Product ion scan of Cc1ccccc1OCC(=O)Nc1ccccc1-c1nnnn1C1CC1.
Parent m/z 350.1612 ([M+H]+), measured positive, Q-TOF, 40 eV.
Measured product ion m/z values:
171.0788  3%
170.0719  4% C10H8N3+
161.0969  3%
159.0928  4%
158.0720  4%
157.0767  5%
146.0755  3%
133.0645  4% C9H9O+
131.0614  100%
130.0671  2% C9H8N+
121.0656  36% C8H9O+
119.0611  4%
118.0534  4%
104.0504  13% C7H6N+
93.0709  8% C7H9+
91.0554  65% C7H7+
77.0396  3% C6H5+
